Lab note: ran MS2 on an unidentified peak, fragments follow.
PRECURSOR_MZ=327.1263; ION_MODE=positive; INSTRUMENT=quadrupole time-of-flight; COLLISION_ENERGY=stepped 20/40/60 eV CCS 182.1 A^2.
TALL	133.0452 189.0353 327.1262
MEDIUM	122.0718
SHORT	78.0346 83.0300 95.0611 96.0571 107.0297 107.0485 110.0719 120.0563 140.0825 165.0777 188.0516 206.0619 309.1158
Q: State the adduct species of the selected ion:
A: [M+H]+
Q: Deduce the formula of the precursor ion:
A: C17H16FN4O2+
Q: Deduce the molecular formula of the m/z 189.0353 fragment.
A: C11H6FO2+
Q: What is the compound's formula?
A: C17H15FN4O2
Q: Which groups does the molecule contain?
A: amide; benzene ring; furan; aryl fluoride
Q: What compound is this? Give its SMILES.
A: O=C(NC1CCc2ncnn2C1)c1ccc(-c2ccccc2F)o1
